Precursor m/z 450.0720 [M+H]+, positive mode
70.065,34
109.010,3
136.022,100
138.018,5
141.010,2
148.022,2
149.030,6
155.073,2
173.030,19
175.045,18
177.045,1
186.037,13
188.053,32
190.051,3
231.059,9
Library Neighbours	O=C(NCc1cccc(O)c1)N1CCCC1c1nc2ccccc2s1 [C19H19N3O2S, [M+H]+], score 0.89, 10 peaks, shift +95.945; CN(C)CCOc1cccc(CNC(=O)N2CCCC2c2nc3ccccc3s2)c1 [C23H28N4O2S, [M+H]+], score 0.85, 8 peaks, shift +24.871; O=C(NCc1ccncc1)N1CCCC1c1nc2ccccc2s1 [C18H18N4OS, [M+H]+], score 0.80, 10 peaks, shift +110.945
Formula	C20H20ClN3O3S2
Fragments	188.053 C11H10NS+, 136.022 C7H6NS+, 70.065 C4H8N+
Diagnostic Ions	70.065 = pyrrolinium (proline/pyrrolidine immonium)
Smiles	CS(=O)(=O)c1ccc(CNC(=O)N2CCCC2c2nc3ccccc3s2)cc1Cl
Name	2-(1,3-benzothiazol-2-yl)-N-[(3-chloro-4-methanesulfonylphenyl)methyl]pyrrolidine-1-carboxamide
Instrument	Bruker timsTOF Pro 2
Collision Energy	60 eV
Ccs	191.9
